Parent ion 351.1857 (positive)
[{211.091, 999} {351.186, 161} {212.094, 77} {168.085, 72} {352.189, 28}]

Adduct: [M+H]+
Neutral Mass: 350.1776
Formula: C17H26N4O2S
Fragments: 211.091 C10H15N2OS+; 168.085 C9H14NS+
Smiles: CC(C)(C)c1csc(CCNC(=O)N2CC(=O)N(CC3CC3)C2)n1
Name: N-[2-(4-tert-butyl-1,3-thiazol-2-yl)ethyl]-3-(cyclopropylmethyl)-4-oxoimidazolidine-1-carboxamide
Instrument: Bruker timsTOF Pro 2
Collision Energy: 20 eV
Ccs: 190.7
